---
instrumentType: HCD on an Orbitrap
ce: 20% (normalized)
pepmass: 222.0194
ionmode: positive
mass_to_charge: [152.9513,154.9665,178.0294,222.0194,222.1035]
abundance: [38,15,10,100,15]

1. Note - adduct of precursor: [M+Na]+
2. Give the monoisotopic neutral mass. 199.0303
3. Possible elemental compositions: C8H9NO3S (-0.7 ppm), C9H2FN5 (+3.8 ppm), C5H7F2NO5 (+4.8 ppm); 5 CHNOPSFCl formulas within 5 ppm
4. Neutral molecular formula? C8H9NO3S
5. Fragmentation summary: 178.0294 C7H9NNaOS+; 154.9665 C5HNO3S+
6. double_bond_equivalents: 5
7. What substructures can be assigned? carboxylic acid; thiazole
8. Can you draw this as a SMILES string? O=C(O)c1csc(C2CCCO2)n1
